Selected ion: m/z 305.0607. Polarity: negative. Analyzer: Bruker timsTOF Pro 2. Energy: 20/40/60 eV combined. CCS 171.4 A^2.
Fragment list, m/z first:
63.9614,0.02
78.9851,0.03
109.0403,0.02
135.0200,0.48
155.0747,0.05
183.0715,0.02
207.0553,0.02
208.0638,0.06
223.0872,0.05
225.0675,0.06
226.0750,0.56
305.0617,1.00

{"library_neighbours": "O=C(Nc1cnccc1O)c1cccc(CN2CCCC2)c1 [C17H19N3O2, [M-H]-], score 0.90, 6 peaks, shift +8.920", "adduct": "[M-H]-", "neutral_mass": "306.0674", "formula": "C14H14N2O4S", "precursor_ion": "C14H13N2O4S-", "fragments": "226.0750 C13H10N2O2-, 225.0675 C13H9N2O2-, 135.0200 C6H3N2O2-", "smiles": "c1ccc(C(=O)Nc2ncccc2O)cc1CS(C)(=O)=O"}
